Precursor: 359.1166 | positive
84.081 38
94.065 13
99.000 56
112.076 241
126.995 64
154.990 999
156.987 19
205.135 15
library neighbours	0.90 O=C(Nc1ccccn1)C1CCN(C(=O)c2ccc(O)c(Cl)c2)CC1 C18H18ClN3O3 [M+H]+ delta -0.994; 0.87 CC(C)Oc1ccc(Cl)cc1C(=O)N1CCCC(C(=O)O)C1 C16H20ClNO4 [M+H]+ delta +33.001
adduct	[M+H]+
candidate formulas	C13H22F3N2O2PS (+0.4 ppm), C19H19ClN2O3 (+2.5 ppm), C16H23Cl2F3O (+4.2 ppm), C14H17ClF2N6O (-7.6 ppm), C16H19FO8 (+8.2 ppm); 105 CHNOPSFCl formulas within 10 ppm
formula	C19H19ClN2O3
precursor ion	C19H20ClN2O3+
diagnostic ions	84.081 = tetrahydropyridinium (piperidine type)
smiles	O=C(Nc1ccccc1)C1CCN(C(=O)c2ccc(O)c(Cl)c2)CC1
instrument	Bruker timsTOF Pro 2
collision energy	40 eV
ccs	187.6
